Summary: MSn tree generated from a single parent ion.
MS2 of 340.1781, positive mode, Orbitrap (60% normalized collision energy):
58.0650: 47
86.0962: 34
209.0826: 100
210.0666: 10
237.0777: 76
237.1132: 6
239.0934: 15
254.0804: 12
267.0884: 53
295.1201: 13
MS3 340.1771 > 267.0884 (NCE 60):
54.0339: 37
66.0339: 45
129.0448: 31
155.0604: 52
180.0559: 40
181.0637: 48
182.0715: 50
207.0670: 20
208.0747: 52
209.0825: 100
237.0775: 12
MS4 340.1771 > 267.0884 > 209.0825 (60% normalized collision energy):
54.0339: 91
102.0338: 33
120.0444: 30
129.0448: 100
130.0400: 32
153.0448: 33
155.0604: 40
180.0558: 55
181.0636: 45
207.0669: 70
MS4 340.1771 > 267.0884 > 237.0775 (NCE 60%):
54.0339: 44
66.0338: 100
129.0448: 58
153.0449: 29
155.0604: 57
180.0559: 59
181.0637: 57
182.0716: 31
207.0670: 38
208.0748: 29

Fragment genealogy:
C18H22N5O2+ -(C4H11N)-> C14H11N4O2+ -(C2H2O2)-> C12H9N4+
C18H22N5O2+ -(C4H11N)-> C14H11N4O2+ -(CH2O)-> C13H9N4O+
ADDUCT	[M+H]+
FORMULA	C18H21N5O2
CLASS	Organoheterocyclic compounds > Pyrazolopyrimidines > Pyrazolo1,5-apyrimidines
SMILES	CN(C)CCCNc1ccn2ncc(-c3ccc4c(c3)OCO4)c2n1
NAME	RET-IN-3
